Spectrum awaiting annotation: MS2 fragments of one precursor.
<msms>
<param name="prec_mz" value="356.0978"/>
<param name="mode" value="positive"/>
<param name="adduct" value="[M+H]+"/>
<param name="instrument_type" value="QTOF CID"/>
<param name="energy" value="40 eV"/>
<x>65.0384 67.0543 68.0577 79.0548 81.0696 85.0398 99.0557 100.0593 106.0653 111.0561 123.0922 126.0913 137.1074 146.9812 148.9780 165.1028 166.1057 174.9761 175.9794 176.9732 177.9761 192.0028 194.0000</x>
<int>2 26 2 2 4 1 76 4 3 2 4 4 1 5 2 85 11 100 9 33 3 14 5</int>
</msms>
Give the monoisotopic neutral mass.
355.0899
Parent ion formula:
C16H17ClF2N3O2+
Annotate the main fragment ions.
192.0028 C7H5ClF2NO+; 174.9761 C7H2ClF2O+; 165.1028 C9H13N2O+; 146.9812 C6H2ClF2+; 126.0913 C7H12NO+; 99.0557 C4H7N2O+; 81.0696 C6H9+; 67.0543 C5H7+
What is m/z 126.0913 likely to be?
C7H12NO+
What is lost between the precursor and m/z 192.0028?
C9H12N2O
So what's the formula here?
C16H16ClF2N3O2
How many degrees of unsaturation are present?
9
Substructure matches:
amide, benzene ring, aryl fluoride, aryl chloride
Structure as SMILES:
Cc1nnc(CC2CCC(NC(=O)c3cc(F)c(Cl)cc3F)C2)o1
